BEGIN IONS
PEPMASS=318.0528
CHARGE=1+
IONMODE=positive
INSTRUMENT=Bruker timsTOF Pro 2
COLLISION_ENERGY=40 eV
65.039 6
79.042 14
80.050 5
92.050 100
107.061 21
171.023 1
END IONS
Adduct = [M+H]+
Formula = C12H10F3N3O2S
Smiles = O=S(=O)(NCc1cccnc1)c1ccc(C(F)(F)F)cn1
